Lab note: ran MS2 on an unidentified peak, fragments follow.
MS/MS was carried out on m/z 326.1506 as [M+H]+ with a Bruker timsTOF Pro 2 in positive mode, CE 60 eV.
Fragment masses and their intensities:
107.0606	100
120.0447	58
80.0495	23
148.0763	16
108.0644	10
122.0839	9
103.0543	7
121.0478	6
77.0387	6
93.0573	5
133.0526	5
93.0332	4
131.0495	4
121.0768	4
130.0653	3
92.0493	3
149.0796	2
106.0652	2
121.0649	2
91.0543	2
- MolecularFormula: C18H19N3O3
- Write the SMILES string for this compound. CC1Oc2ccccc2N(CC(=O)N(C)Cc2ccncc2)C1=O
